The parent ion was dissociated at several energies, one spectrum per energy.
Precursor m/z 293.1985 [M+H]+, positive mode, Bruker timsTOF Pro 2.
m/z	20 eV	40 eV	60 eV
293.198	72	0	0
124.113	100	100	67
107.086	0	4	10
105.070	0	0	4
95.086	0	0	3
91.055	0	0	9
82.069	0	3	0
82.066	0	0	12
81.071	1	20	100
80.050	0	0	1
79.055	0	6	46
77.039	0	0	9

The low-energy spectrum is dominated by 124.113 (C8H14N+), the high-energy spectrum by 81.071 (C6H9+).
fragments	124.113 C8H14N+; 107.086 C8H11+; 82.066 C5H8N+; 81.071 C6H9+; 79.055 C6H7+
formula	C15H24N4O2
smiles	CCc1noc(CN(C)C(=O)C2CC3CCCCC3N2)n1
